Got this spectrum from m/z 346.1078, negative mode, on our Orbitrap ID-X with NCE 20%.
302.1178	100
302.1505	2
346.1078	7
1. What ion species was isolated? [M-H]-
2. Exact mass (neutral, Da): 347.1158
3. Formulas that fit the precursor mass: C13H21N3O6S (-0.1 ppm), C9H17F4N7OS (-0.2 ppm), C21H17NO4 (-2.0 ppm); 39 CHNOPSFCl formulas within 5 ppm
4. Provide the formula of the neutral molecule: C21H17NO4
5. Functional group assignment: carboxylic acid, amide, benzene ring
6. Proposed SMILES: Cc1ccc(Oc2ccc(NC(=O)c3ccccc3C(=O)O)cc2)cc1
